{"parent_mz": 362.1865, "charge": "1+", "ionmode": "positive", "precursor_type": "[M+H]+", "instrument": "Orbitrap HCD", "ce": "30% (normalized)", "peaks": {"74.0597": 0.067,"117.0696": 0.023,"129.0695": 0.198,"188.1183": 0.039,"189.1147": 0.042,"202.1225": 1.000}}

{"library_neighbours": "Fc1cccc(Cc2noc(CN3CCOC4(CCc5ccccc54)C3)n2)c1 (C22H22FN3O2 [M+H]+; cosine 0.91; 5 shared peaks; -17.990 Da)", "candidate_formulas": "C22H23N3O2 (+0.5 ppm), C17H26F3N3S (-2.0 ppm), C10H26F2N7O3P (-2.9 ppm), C11H26ClF2N7O2 (-3.4 ppm), C20H28NO3P (-4.0 ppm); 29 CHNOPSFCl formulas within 5 ppm", "formula": "C22H23N3O2", "name": "4'-{[3-(2-methylphenyl)-1,2,4-oxadiazol-5-yl]methyl}-2,3-dihydrospiro[indene-1,2'-morpholine]", "smiles": "Cc1ccccc1-c1noc(CN2CCOC3(CCc4ccccc43)C2)n1"}
